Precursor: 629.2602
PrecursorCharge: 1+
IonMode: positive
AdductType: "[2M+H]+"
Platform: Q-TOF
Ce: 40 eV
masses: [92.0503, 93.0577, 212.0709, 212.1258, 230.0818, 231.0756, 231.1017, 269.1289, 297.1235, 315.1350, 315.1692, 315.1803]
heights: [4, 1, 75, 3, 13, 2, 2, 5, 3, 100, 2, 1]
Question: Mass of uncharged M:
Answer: 314.1267
Question: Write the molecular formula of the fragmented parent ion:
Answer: C34H37N4O8+
Question: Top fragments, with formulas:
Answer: 315.1350 C17H19N2O4+, 297.1235 C17H17N2O3+, 269.1289 C16H17N2O2+, 212.0709 C13H10NO2+, 92.0503 C6H6N+
Question: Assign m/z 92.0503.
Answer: C6H6N+
Question: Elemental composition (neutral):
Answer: C17H18N2O4
Question: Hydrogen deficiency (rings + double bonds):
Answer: 10
Question: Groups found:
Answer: carboxylic acid, amide, benzene ring, pyridine
Question: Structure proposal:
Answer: CCC(NC(=O)c1cccc(OCc2cccnc2)c1)C(=O)O
